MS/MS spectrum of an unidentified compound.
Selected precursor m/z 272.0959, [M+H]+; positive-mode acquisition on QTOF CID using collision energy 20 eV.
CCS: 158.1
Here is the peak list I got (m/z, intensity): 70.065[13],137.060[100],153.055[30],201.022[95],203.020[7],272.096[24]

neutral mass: 271.0878
precursor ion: C12H18NO4S+
fragments: 201.022 C8H9O4S+; 137.060 C8H9O2+; 70.065 C4H8N+
neutral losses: C4H9N (pyrrolidine) to 201.022
diagnostic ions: 70.065 = pyrrolinium (proline/pyrrolidine immonium)
formula: C12H17NO4S
rdbe: 5
groups: methoxy; sulfonamide; benzene ring; pyrrolidine
smiles: O=S(=O)(c1ccc(OC)c(OC)c1)N1CCCC1
name: 1-(3,4-dimethoxybenzenesulfonyl)pyrrolidine
